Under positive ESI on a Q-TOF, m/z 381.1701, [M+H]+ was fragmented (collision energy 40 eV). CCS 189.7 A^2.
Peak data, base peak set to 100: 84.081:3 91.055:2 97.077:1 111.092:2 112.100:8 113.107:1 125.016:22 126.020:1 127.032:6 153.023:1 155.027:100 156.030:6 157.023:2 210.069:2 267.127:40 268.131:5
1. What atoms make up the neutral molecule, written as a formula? C18H25ClN4O3
2. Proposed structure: COCc1noc(C(C)N2CCN(Cc3cc(Cl)ccc3OC)CC2)n1
3. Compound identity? 1-[(5-chloro-2-methoxyphenyl)methyl]-4-{1-[3-(methoxymethyl)-1,2,4-oxadiazol-5-yl]ethyl}piperazine
